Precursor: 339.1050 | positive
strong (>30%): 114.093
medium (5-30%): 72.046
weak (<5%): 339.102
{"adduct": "[M+H]+", "formula": "C15H19ClN4OS", "fragments": "114.093 C6H12NO+, 72.046 C3H6NO+", "smiles": "CN(C)C(=O)CCCSc1nnc(-c2cccc(Cl)c2)n1C", "instrument": "Bruker timsTOF Pro 2", "collision_energy": "20/40/60 eV combined", "ccs": "182.6"}
